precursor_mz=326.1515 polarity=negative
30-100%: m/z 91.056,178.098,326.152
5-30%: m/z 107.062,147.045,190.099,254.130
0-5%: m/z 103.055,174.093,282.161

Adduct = [M-H]-
Neutral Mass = 327.1583
Formula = C18H21N3O3
Fragments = 190.099 C10H12N3O-, 178.098 C9H12N3O-, 91.056 C7H7-
Groups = carboxylic acid, amide, benzene ring, imidazole
Smiles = CCN(C(=O)c1cnc2n1CCC2)C(Cc1ccccc1)C(=O)O
Instrument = Bruker timsTOF Pro 2
Collision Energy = 20 eV
Ccs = 176.6
